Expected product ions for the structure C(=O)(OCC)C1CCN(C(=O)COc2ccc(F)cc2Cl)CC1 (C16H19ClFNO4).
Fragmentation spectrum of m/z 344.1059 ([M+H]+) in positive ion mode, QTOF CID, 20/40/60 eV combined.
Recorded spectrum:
DOMINANT (>30%): 82.065 [C5H8N+] 156.103 [C8H14NO2+] 344.106 [C16H20ClFNO4+]
INTERMEDIATE (5-30%): 84.081 [C5H10N+] 126.092 [C7H12NO+] 128.071 [C6H10NO2+] 199.121 [C10H17NO3+] 270.070 [C13H14ClFNO2+]
